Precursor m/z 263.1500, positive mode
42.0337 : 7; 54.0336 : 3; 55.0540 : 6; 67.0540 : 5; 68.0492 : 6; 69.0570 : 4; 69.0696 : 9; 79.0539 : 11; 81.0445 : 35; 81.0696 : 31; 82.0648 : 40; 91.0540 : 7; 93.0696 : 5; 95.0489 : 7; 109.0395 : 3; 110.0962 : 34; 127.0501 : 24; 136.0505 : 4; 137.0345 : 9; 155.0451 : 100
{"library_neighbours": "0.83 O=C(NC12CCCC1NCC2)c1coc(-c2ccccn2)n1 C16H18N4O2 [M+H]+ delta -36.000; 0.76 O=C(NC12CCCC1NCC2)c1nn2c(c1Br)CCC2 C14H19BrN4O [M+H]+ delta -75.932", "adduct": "[M+H]+", "formula": "C13H18N4O2", "precursor_ion": "C13H19N4O2+", "fragments": "137.0345 C6H5N2O2+; 110.0962 C7H12N+; 91.0540 C7H7+; 82.0648 C5H8N+; 81.0696 C6H9+; 81.0445 C4H5N2+; 79.0539 C6H7+; 69.0696 C5H9+", "smiles": "C1CCC12NCCC2NC(=O)c1cn(C)c(=O)cn1", "instrument": "Orbitrap ID-X", "collision_energy": "60% (normalized)"}
